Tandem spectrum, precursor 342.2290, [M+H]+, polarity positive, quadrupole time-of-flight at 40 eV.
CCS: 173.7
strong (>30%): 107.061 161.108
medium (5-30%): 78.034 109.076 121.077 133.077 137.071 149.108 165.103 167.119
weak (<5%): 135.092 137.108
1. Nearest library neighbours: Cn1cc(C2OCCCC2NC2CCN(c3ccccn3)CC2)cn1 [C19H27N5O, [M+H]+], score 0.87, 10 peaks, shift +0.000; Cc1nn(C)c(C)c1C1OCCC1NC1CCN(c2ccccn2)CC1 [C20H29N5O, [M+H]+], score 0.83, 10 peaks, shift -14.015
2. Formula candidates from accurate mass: C19H27N5O (+0.5 ppm), C18H32ClN3O (-4.9 ppm), C13H32ClN5O3 (+6.9 ppm), C11H28FN7O4 (+8.9 ppm); 19 CHNOPSFCl formulas within 10 ppm
3. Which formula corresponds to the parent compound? C19H27N5O
4. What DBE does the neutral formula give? 9
5. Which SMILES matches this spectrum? Cc1nn(C)cc1C1OCCC1NC1CCN(c2ccccn2)CC1
